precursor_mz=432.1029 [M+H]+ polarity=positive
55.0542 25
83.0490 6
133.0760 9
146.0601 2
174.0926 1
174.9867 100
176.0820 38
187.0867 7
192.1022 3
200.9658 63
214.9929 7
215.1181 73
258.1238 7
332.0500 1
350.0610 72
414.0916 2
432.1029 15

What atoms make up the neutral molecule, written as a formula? C19H22BrN5O2. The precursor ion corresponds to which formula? C19H23BrN5O2+. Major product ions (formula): 350.0610 C14H17BrN5O+, 258.1238 C14H16N3O2+, 215.1181 C13H15N2O+, 200.9658 C6H6BrN2O+, 176.0820 C9H10N3O+, 174.9867 C5H8BrN2+, 133.0760 C8H9N2+, 55.0542 C4H7+. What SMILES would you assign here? CC(=NNC(=O)c1c(Br)c(C)nn1C)c1cccc(NC(=O)C2CCC2)c1. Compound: N-(3-{N-[(4-bromo-1,3-dimethyl-1H-pyrazol-5-yl)carbonyl]ethanehydrazonoyl}phenyl)cyclobutanecarboxamide. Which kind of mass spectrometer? Orbitrap ID-X. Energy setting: NCE 30.
